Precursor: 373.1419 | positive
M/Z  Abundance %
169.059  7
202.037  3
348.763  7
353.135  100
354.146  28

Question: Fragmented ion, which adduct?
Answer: [M+Na]+
Question: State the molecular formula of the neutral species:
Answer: C20H19FN4O
Question: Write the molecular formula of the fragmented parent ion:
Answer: C20H19FN4NaO+
Question: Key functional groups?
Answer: amide, benzene ring, pyridine, pyrrolidine, pyrazole
Question: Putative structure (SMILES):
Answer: Cc1ccccc1C1(F)CCN(C(=O)c2cc(-n3cccn3)ccn2)C1
Question: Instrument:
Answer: Bruker timsTOF Pro 2
Question: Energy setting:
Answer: stepped 20/40/60 eV
Question: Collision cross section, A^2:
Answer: 195.6
